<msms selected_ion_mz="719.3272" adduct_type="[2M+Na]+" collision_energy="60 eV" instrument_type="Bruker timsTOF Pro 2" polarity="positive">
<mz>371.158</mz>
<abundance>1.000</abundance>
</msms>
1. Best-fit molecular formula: C18H24N2O5
